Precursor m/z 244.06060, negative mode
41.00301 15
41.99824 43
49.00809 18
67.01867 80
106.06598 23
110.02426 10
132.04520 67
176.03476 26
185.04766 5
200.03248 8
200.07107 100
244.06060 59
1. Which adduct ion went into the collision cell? [M-H]-
2. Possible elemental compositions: C8H12ClN5O2 (-0.3 ppm), C7H12N5O3P (+0.4 ppm), C13H11NO4 (-3.8 ppm); 8 CHNOPSFCl formulas within 5 ppm
3. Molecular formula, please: C13H11NO4
4. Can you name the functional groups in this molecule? carboxylic acid, amide, benzene ring, furan
5. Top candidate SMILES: Cc1ccc(C(=O)O)cc1NC(=O)c1ccco1
6. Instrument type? Orbitrap ID-X, MSn scans merged into one pseudo-MS2
7. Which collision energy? merged NCE 20/30/40/60
